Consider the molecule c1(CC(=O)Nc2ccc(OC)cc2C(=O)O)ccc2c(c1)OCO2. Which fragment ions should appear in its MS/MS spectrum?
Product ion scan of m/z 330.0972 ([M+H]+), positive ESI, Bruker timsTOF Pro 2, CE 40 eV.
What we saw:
77.039 4 C6H5+
95.049 3 C6H7O+
105.034 2 C7H5O+
122.060 32 C7H8NO+
135.044 100 C8H7O2+
150.055 60 C8H8NO2+
162.055 3 C9H8NO2+
CCS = 258.2
